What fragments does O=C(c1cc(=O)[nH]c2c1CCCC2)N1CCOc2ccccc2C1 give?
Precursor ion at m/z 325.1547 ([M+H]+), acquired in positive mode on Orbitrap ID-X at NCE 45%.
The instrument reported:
> 30 % at m/z 148.0757 [C9H10NO+],150.0914 [C9H12NO+],176.0707 [C10H10NO2+].
5–30 % at m/z 120.0808 [C8H10N+],137.0394,191.1179 [C11H15N2O+],219.1131 [C12H15N2O2+],325.1549 [C19H21N2O3+].
≤ 5 % at m/z 79.0542 [C6H7+],105.0698 [C8H9+],120.0444 [C7H6NO+],130.0652 [C9H8N+],132.0808 [C9H10N+],133.0649 [C9H9O+],149.0837 [C9H11NO+],174.0553 [C10H8NO2+],178.0864 [C10H12NO2+],201.1024 [C12H13N2O+],217.0976 [C12H13N2O2+],231.1129 [C13H15N2O2+].
